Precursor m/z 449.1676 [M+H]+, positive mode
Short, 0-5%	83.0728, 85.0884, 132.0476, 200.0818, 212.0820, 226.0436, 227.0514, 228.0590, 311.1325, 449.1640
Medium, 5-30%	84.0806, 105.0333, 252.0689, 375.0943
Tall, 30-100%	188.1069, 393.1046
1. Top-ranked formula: C21H28N4O3S2
2. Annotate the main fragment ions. 393.1046 C17H21N4O3S2+; 375.0943 C17H19N4O2S2+; 252.0689 C12H14NO3S+; 105.0333 C7H5O+; 84.0806 C5H10N+
3. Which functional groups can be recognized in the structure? amide; sulfonamide; thioether; benzene ring; piperidine; pyrazole
4. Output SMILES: CC(C)(C)n1nc2c(c1NC(=O)c1ccc(S(=O)(=O)N3CCCCC3)cc1)CSC2
5. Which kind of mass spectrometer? Orbitrap ID-X, MSn scans merged into one pseudo-MS2
6. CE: NCE 15/20/40/60 merged
